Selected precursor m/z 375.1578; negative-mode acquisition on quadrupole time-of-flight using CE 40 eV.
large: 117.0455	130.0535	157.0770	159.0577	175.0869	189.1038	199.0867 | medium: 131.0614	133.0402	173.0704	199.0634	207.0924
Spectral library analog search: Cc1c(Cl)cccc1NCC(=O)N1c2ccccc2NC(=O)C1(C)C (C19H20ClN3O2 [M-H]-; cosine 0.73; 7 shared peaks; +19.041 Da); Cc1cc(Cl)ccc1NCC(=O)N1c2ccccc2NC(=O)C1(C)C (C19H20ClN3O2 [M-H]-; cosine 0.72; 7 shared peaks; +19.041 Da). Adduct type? [M-H]-. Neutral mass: 376.1648. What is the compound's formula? C20H20N6O2. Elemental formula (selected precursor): C20H19N6O2-. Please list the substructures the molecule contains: amide; lactam; benzene ring. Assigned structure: Cc1ccccc1-c1nnn(CC(=O)N2c3ccccc3NC(=O)C2(C)C)n1.
